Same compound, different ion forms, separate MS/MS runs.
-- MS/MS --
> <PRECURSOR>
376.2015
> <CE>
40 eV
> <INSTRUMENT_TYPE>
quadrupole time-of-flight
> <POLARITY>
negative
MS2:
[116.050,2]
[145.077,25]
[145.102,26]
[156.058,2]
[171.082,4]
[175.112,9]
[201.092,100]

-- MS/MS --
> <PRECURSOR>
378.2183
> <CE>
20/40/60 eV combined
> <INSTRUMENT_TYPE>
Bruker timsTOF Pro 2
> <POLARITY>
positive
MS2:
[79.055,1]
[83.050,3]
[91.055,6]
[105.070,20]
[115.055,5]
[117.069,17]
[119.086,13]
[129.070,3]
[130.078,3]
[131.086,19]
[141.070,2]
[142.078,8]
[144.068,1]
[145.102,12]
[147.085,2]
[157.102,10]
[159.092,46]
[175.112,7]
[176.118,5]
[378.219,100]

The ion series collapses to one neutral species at 377.2088 from 376.2015 as [M-H]-; 377.2110 from 378.2183 as [M+H]+.
{"formula": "C23H27N3O2", "fragments": "from the [M-H]- precursor, 201.092 C13H13O2-; 175.112 C12H15O-; 171.082 C12H11O-; 145.102 C11H13-; 145.077 C9H9N2-", "smiles": "Cc1ccc2c(c1)nc(CNC(=O)C1(c3ccccc3C)CCOCC1)n2C"}
